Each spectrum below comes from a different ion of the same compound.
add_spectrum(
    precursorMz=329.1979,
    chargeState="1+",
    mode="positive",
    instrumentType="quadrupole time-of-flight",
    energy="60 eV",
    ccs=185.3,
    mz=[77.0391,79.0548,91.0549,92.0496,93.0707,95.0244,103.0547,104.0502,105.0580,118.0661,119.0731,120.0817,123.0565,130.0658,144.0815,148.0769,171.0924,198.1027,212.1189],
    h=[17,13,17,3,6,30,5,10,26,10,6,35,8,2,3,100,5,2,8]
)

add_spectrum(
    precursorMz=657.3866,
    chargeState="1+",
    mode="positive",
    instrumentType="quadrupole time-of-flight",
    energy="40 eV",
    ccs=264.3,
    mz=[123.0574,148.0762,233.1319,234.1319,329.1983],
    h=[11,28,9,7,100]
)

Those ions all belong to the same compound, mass 328.1906 from 329.1979 as [M+H]+, 328.1897 from 657.3866 as [2M+H]+.
formula: C18H24N4O2
fragments: from the [M+H]+ precursor, 148.0769 C9H10NO+, 120.0817 C8H10N+, 105.0580 C7H7N+, 95.0244 C4H3N2O+, 91.0549 C7H7+
smiles: CCn1cc(C2CN(C(=O)c3ccc(N(C)C)cc3)CCO2)cn1
